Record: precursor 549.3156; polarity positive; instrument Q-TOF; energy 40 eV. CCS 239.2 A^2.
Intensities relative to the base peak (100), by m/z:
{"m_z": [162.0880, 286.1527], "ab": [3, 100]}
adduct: [2M+Na]+
neutral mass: 263.1634
formula: C14H21N3O2
